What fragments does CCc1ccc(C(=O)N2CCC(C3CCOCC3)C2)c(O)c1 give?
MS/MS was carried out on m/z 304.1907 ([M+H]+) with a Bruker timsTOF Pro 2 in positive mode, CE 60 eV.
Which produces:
77.0395 51 C6H5+
79.0553 6 C6H7+
81.0707 2 C6H9+
91.0547 37 C7H7+
93.0705 9 C7H9+
103.0549 26 C8H7+
105.0340 3 C7H5O+
106.0421 7 C7H6O+
121.0654 5 C8H9O+
134.0368 14 C8H6O2+
149.0605 100 C9H9O2+
156.1394 3 C9H18NO+
Collision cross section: 178.6
